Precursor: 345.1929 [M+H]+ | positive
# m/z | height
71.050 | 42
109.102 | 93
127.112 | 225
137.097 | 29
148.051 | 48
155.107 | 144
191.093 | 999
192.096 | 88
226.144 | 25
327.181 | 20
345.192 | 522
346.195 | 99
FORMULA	C18H24N4O3
GROUPS	amide, pyridine
SMILES	CC(C)C1OCCCC1C(=O)N(C)Cc1nc(-c2cccnc2)no1
INSTRUMENT	Bruker timsTOF Pro 2
COLLISION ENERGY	20 eV
CCS	183.5
